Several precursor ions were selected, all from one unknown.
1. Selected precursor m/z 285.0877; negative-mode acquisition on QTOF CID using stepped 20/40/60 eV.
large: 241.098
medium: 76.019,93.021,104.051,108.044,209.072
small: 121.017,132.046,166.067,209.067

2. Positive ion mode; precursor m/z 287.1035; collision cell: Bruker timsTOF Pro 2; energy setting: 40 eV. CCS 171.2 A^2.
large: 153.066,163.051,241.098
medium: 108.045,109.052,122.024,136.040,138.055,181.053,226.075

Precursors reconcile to 286.0950 from 285.0877 as [M-H]-, 286.0962 from 287.1035 as [M+H]+.
- Chemical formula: C15H14N2O4
- Major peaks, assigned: from the [M+H]+ precursor, 241.098 C14H13N2O2+; 226.075 C13H10N2O2+; 163.051 C8H7N2O2+; 153.066 C7H9N2O2+; 138.055 C7H8NO2+
- Predicted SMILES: COc1ccc(C(=O)NC(C(=O)O)c2ccccc2)cn1
